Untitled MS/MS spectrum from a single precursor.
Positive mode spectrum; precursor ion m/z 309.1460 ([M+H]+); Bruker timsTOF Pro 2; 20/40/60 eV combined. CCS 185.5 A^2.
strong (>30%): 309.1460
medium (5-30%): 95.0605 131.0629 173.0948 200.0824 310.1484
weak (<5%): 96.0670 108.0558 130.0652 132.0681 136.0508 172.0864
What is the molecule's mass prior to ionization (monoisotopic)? 308.1386
Molecular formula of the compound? C16H16N6O
Ring/double-bond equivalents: 12
What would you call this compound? N-(6-aminopyridin-3-yl)-6-(3,5-dimethyl-1H-pyrazol-1-yl)pyridine-3-carboxamide
Elucidated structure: Cc1cc(C)n(-c2ccc(C(=O)Nc3ccc(N)nc3)cn2)n1
